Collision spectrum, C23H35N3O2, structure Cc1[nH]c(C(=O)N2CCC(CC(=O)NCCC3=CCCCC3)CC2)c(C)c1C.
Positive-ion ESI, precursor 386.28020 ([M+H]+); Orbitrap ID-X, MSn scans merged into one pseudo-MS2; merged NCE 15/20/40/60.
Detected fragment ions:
82.06496 (100, C5H8N+), 126.09113 (99, C7H12NO+), 251.21159 (67, C15H27N2O+), 67.05407 (22, C5H7+), 83.04898 (14, C5H7O+), 233.20114 (12, C15H25N2+), 55.05414 (9, C4H7+), 109.10102 (8, C8H13+), 136.07552 (7, C8H10NO+), 67.04150 (5, C4H5N+), 80.04931 (5, C5H6N+), 81.06973 (4, C6H9+), 56.04938 (3, C3H6N+), 234.18542 (3, C15H24NO+), 386.28024 (3, C23H36N3O2+), 93.05712 (2, C6H7N+)
